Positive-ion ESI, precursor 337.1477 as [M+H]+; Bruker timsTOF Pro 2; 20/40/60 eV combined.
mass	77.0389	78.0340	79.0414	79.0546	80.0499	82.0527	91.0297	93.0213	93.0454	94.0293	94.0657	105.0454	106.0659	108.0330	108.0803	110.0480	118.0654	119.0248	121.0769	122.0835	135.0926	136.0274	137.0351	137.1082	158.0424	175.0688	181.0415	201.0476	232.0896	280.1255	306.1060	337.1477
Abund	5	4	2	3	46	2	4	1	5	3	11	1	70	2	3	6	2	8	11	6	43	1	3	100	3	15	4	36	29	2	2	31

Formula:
C16H18F2N4O2
Functional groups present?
urea; pyridine
Can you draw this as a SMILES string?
c1(NC(=O)N(C)C(C)c2ccncc2)cccc(OCC(F)F)n1
